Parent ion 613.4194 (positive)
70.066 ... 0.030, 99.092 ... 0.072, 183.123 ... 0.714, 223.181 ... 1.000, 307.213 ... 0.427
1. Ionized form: [2M+H]+
2. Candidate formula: C16H26N4O2
3. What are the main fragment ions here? 307.213 C16H27N4O2+, 223.181 C13H23N2O+, 183.123 C8H15N4O+
4. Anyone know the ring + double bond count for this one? 6
5. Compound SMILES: Cc1nnc(CN2CCN(C(=O)CCC3CCCC3)CC2)o1
6. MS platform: Bruker timsTOF Pro 2
7. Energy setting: 40 eV
8. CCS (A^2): 251.3
